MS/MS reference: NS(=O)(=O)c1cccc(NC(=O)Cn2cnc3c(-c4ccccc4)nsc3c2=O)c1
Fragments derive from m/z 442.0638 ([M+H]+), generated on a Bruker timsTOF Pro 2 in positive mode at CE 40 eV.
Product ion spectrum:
strong [above 30% of base peak]: 213.012 [C11H5N2OS+] 242.039 [C12H8N3OS+]
medium [5-30%]: 185.038 [C7H9N2O2S+] 230.039 [C11H8N3OS+] 270.033 [C13H8N3O2S+] 333.081 [C18H13N4OS+]
weak [below 5%]: 133.052 187.032 199.032 214.043 [C11H8N3S+] 231.022 331.065 [C18H11N4OS+] 361.075 [C19H13N4O2S+]
